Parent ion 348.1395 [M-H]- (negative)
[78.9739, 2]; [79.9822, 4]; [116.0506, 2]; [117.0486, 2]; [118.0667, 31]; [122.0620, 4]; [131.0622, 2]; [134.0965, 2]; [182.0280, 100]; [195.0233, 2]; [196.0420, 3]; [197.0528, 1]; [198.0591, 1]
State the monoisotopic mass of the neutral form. 349.1460. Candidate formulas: C25H19NO (+0.3 ppm), C17H23N3O3S (+2.2 ppm), C16H26Cl2FN3 (-5.7 ppm), C12H21F2N7OS (-8.2 ppm), C14H19N7O4 (-8.8 ppm); 61 CHNOPSFCl formulas within 10 ppm. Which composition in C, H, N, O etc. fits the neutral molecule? C17H23N3O3S. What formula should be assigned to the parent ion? C17H22N3O3S-. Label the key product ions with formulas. 182.0280 C8H8NO2S-; 122.0620 C7H8NO-; 118.0667 C8H8N-. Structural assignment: CCC(NCc1noc2c1CCCC2)c1cccc(S(N)(=O)=O)c1. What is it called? 3-(1-{[(4,5,6,7-tetrahydro-1,2-benzoxazol-3-yl)methyl]amino}propyl)benzene-1-sulfonamide. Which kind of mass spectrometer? Bruker timsTOF Pro 2. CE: 60 eV. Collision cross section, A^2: 180.3.
